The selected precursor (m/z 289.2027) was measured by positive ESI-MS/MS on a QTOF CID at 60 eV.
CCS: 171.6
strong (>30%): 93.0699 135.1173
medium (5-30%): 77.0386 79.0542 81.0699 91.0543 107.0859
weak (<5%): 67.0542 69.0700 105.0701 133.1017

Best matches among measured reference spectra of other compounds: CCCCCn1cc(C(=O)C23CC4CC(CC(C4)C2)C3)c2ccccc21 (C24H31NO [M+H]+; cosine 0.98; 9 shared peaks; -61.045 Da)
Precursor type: [M+H]+
Determine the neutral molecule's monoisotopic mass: 288.1950
Candidate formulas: C16H24N4O (+1.4 ppm), C13H25FN4O2 (-2.5 ppm), C14H29N2O2P (-4.3 ppm), C11H24F4N4 (+5.9 ppm), C15H28O5 (+6.1 ppm); 8 CHNOPSFCl formulas within 10 ppm
Empirical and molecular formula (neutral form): C16H24N4O
Label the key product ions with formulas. 135.1173 C10H15+; 107.0859 C8H11+; 93.0699 C7H9+; 81.0699 C6H9+; 79.0542 C6H7+
Predicted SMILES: CN(Cc1ncnn1C)C(=O)C12CC3CC(CC(C3)C1)C2
